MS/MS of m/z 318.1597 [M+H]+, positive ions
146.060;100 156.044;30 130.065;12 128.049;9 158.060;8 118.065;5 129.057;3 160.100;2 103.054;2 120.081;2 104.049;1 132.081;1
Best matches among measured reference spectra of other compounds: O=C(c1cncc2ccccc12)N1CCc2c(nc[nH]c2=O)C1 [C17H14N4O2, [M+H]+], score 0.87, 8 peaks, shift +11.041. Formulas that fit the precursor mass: C20H19N3O (-1.2 ppm), C10H25FN3O5P (+2.6 ppm), C14H24ClF4N (-2.9 ppm); 14 CHNOPSFCl formulas within 5 ppm. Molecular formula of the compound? C20H19N3O. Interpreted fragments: 156.044 C10H6NO+, 146.060 C9H8NO+, 130.065 C9H8N+. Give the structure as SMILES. O=C(c1cncc2ccccc12)N1CCN(c2ccccc2)CC1. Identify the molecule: (isoquinolin-4-yl)(4-phenylpiperazin-1-yl)methanone. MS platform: Orbitrap ID-X. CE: NCE 60%.
